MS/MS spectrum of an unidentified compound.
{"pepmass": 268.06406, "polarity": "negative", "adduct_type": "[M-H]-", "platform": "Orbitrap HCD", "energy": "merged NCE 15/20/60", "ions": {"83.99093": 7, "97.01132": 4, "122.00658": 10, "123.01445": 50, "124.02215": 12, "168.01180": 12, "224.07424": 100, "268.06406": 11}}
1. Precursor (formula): C12H14NO4S-
2. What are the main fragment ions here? 224.07424 C11H14NO2S-; 168.01180 C7H6NO2S-; 124.02215 C6H6NS-; 123.01445 C6H5NS-; 122.00658 C6H4NS-
3. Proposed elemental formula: C12H15NO4S
4. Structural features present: carboxylic acid, carbamate, thiophene
5. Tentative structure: CC(C)(C)OC(=O)N1CCc2sc(C(=O)O)cc21
